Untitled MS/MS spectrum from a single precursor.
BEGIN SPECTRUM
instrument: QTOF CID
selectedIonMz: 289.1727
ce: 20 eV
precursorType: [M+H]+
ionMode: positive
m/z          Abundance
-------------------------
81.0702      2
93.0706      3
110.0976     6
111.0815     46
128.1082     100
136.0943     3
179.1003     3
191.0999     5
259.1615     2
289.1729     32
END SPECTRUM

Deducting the [M+H]+ adduct from the precursor gives 289.1727 - 1.0073 = 288.1654 Da.
Taking C14H22F2N2O2 from the 14 candidates at 10 ppm (+1.7 ppm error, RDBE 4).
Going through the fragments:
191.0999 C8H13F2N2O+, loss of C6H10O
179.1003 C7H13F2N2O+, loss of C7H10O
128.1082 C7H14NO+, loss of C7H9F2NO
111.0815 C7H11O+, loss of C7H12F2N2O
110.0976 C7H12N+, loss of C7H11F2NO2
Everything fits O=C(NC1CCC(F)(F)CC1)NC1CC12CCOCC2, a C14H22F2N2O2 molecule.
